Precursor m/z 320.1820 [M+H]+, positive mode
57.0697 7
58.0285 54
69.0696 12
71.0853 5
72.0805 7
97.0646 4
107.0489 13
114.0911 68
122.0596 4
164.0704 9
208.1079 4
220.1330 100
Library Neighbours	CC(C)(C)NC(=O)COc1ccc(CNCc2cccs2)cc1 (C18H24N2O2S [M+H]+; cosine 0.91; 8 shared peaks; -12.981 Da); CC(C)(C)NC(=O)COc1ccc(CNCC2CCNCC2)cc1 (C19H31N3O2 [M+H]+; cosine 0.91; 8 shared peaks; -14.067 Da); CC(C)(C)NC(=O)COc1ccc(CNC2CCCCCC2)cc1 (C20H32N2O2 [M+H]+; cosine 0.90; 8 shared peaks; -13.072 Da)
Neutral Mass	319.1757
Formula	C14H21N7O2
Diagnostic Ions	107.0489 = hydroxybenzyl, 57.0697 = butyl cation
Smiles	CC(C)(C)NC(=O)COc1ccc(CNn2nnnc2N)cc1
Instrument	Orbitrap ID-X, MSn scans merged into one pseudo-MS2
Collision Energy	stepped or merged NCE 20/30/40/60
